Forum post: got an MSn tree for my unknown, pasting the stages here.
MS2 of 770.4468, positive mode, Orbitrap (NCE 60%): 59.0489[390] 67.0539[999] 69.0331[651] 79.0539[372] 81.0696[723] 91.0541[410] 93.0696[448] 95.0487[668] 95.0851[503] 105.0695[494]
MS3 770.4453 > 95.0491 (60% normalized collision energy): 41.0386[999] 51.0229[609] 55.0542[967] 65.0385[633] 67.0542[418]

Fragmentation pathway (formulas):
C43H64NO11+ -(C37H57NO10)-> C6H7O+
1. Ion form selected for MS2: [M+H]+
2. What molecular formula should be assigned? C43H63NO11
3. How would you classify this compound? Milbemycins
4. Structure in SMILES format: CC1OC(OC2C(C)=CCC3CC(CC4(CCC(C)C(C5CCCCC5)O4)O3)OC(=O)C3C=C(C)C(=NO)C4OCC(=CC=CC2C)C34O)CC(OC)C1O
5. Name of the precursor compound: selamectin
